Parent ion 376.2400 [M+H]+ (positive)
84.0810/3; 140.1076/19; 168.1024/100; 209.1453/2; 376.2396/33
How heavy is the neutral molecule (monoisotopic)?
375.2322
Formula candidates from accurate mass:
C14H30FN9S (-0.4 ppm), C21H30FN3O2 (+1.4 ppm), C18H34ClF4N (+3.0 ppm); 31 CHNOPSFCl formulas within 10 ppm
What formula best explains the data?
C21H30FN3O2
Top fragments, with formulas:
168.1024 C9H14NO2+, 140.1076 C8H14NO+
Which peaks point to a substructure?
84.0810 = tetrahydropyridinium (piperidine type)
SMILES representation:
CCC(=O)N1CCCCC1C(=O)N1CCCN(Cc2ccc(F)cc2)CC1
Identify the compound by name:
1-(2-{4-[(4-fluorophenyl)methyl]-1,4-diazepane-1-carbonyl}piperidin-1-yl)propan-1-one
Which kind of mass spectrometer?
Bruker timsTOF Pro 2
CE:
20 eV
CCS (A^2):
186.0
